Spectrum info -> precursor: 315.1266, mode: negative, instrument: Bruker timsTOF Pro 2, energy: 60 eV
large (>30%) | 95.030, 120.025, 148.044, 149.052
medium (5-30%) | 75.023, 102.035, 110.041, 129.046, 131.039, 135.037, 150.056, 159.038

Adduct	[M-H]-
Formula	C16H17FN4O2
Rdbe	10
Groups	amide, lactam, benzene ring, pyrazole, aryl fluoride
Smiles	Fc1ccccc1-n1cc(NC(=O)CC2CCCC(=O)N2)cn1
